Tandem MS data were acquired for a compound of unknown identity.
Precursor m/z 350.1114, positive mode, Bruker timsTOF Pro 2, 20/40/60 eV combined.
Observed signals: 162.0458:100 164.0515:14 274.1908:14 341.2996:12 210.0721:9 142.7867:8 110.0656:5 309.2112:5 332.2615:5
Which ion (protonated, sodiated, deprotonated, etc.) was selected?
[M+H]+
Product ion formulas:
162.0458 C8H5FN3+
Peak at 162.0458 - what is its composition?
C8H5FN3+
Formula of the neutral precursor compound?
C17H14F3N3O2
Structure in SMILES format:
O=C(CCc1ccc(OC(F)F)cc1)Nc1nc2ccc(F)cc2[nH]1
Name:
3-[4-(difluoromethoxy)phenyl]-N-(6-fluoro-1H-1,3-benzodiazol-2-yl)propanamide
